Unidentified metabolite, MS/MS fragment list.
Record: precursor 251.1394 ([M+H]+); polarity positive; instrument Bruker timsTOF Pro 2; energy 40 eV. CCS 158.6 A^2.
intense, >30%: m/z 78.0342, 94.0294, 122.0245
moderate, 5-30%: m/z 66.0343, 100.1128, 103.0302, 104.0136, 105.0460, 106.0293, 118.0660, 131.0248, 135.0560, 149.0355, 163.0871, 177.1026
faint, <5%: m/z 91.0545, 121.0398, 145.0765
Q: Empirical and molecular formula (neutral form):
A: C13H18N2O3
Q: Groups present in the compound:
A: carboxylic acid, amide, pyridine
Q: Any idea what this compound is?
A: 6-(dipropylcarbamoyl)pyridine-2-carboxylic acid
Q: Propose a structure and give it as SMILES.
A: CCCN(CCC)C(=O)c1cccc(C(=O)O)n1
